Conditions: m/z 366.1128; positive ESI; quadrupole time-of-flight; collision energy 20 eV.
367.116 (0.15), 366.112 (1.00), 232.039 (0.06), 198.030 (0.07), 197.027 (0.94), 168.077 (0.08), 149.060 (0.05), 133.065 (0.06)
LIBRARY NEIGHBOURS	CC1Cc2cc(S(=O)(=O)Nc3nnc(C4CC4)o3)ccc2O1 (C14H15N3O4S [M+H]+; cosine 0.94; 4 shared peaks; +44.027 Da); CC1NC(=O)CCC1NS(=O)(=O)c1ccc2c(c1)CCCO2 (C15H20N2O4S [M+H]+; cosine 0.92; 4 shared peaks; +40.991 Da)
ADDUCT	[M+H]+
FORMULA	C16H19N3O5S
RDBE	9
SMILES	Cc1nnc(C2CN(S(=O)(=O)c3ccc4c(c3)CC(C)O4)CCO2)o1
NAME	2-(5-methyl-1,3,4-oxadiazol-2-yl)-4-[(2-methyl-2,3-dihydro-1-benzofuran-5-yl)sulfonyl]morpholine
